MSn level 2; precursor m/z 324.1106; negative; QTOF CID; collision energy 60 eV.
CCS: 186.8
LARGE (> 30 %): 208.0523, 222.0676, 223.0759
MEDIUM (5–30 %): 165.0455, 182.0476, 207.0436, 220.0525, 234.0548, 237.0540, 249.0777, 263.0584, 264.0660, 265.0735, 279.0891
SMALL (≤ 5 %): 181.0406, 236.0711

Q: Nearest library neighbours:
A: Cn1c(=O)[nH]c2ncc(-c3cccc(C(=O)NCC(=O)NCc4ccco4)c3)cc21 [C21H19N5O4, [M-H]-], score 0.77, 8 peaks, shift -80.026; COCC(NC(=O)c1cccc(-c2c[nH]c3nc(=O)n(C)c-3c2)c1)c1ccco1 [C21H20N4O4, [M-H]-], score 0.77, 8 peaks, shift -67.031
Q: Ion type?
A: [M-H]-
Q: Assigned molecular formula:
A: C16H15N5O3
Q: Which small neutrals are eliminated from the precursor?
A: CH3NO (formamide (or NH3 + CO)) to 279.0891
Q: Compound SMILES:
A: Cn1c(=O)[nH]c2ncc(-c3cccc(C(=O)NCC(N)=O)c3)cc21
